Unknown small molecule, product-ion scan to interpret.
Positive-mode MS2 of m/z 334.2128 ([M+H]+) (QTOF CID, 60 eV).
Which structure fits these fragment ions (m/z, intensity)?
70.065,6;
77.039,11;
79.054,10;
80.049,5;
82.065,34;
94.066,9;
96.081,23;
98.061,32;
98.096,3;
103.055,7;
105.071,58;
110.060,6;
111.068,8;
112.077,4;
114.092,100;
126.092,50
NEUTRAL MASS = 333.2052
PRECURSOR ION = C18H28N3O3+
DIAGNOSTIC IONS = 77.039 = phenyl, 70.065 = pyrrolinium (proline/pyrrolidine immonium)
FORMULA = C18H27N3O3
RDBE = 7
SMILES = COCC1(C(N)=O)CCCN1CC(=O)N(C)Cc1ccccc1C
